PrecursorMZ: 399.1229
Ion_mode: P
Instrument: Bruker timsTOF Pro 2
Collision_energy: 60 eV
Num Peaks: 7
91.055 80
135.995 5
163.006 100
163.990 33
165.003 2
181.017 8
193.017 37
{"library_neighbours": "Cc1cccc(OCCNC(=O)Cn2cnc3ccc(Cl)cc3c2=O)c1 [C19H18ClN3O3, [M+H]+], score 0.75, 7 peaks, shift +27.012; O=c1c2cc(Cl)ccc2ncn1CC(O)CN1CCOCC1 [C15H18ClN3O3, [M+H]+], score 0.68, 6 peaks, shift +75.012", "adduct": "[M+H]+", "formula": "C20H19ClN4O3", "smiles": "n1(CC(=O)N(CCC(N)=O)Cc2ccccc2)cnc2cc(Cl)ccc2c1=O"}
